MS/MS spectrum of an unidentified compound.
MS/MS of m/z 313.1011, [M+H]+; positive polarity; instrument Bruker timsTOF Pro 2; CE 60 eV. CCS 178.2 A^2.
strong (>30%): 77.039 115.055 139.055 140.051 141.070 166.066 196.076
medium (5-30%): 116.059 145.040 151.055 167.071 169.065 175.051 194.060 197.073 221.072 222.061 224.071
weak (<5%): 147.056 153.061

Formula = C17H16N2O2S
Smiles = CCSCc1nc2ccc(Oc3ccccc3)cc2c(=O)[nH]1
Name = 2-[(ethylsulfanyl)methyl]-6-phenoxy-3,4-dihydroquinazolin-4-one
